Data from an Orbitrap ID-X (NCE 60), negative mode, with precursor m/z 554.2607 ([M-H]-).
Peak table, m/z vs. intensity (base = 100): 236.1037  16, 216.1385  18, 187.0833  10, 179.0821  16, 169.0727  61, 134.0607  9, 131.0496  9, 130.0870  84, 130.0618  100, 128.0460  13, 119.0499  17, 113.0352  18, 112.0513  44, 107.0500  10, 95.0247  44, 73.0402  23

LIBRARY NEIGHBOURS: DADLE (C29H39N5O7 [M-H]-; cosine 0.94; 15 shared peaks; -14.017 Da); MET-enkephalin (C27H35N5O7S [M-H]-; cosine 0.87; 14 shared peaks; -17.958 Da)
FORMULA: C28H37N5O7
FRAGMENTS: 216.1385 C14H18NO-, 169.0727 C6H9N4O2-, 130.0870 C6H12NO2-, 130.0618 C4H8N3O2-, 113.0352 C4H5N2O2-, 112.0513 C4H6N3O-, 95.0247 C4H3N2O-, 73.0402 C2H5N2O-
CLASS: Organic acids and derivatives > Carboxylic acids and derivatives > Amino acids, peptides, and analogues
NAME: Leu-enkephalin
SMILES: C(C(C)C)C(NC(=O)C(Cc1ccccc1)NC(=O)CNC(=O)CNC(=O)C(N)Cc1ccc(O)cc1)C(=O)O
REPORTED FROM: Mytilus edulis
